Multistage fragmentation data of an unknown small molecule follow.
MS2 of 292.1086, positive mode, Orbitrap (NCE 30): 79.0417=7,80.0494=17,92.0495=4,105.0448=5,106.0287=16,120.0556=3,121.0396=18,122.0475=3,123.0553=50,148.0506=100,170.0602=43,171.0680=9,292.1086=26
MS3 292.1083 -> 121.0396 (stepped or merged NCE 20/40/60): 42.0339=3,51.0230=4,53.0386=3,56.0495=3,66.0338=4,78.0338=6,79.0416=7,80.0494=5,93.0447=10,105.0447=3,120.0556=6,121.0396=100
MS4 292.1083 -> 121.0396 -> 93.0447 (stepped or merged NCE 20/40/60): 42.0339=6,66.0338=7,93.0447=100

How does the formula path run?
C17H14N3O2+ -(C11H9NO)-> C6H5N2O+ -(CO)-> C5H5N2+
Adduct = [M+H]+
Formula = C17H13N3O2
Class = Benzenoids > Naphthalenes > Naphthols and derivatives
Smiles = O=C(NN=Cc1c(O)ccc2ccccc12)c1ccncc1
